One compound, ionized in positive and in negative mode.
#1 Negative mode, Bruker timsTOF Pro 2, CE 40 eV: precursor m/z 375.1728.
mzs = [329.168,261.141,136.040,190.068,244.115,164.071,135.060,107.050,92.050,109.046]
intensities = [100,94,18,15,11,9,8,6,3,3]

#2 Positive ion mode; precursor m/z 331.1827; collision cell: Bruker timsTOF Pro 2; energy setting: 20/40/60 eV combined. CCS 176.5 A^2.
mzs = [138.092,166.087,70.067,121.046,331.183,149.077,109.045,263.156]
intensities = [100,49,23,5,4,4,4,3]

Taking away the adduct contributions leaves 330.1746 from 375.1728 as [M+HCOO]-, 330.1754 from 331.1827 as [M+H]+.
1. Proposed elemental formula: C19H23FN2O2
2. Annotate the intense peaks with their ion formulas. from the [M+HCOO]- precursor, 329.168 C19H22FN2O2-; 261.141 C15H18FN2O-; 244.115 C15H15FNO-; 190.068 C11H9FNO-; 136.040 C7H6NO2-
3. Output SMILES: O=C(NCC1(c2ccc(F)cc2)CC1)C1CCCN1C(=O)C1CC1
